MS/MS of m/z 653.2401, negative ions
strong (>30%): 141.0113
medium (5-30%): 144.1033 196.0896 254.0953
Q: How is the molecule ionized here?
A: [2M-H]-
Q: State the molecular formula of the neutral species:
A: C16H22ClNO4
Q: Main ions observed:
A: 254.0953 C13H17ClNO2-, 196.0896 C11H15ClN-, 144.1033 C7H14NO2-, 141.0113 C7H6ClO-
Q: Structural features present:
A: carboxylic acid, amide, benzene ring, aryl chloride
Q: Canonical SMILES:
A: CC(C)CN(CCC(=O)O)C(=O)COc1cccc(Cl)c1C
Q: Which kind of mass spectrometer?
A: Bruker timsTOF Pro 2
Q: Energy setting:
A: 60 eV
Q: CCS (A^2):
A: 253.8
